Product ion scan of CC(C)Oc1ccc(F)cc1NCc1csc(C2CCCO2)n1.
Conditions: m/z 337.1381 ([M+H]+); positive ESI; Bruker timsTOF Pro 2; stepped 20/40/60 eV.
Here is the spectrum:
[337.1389, 85] [295.0913, 19]
[294.0834, 3] [277.0810, 3]
[170.0446, 5] [168.0481, 100]
[164.0503, 3] [150.0369, 3]
[140.0514, 3] [127.0429, 3]
[98.0060, 2] [71.0493, 67]
[70.9953, 2]
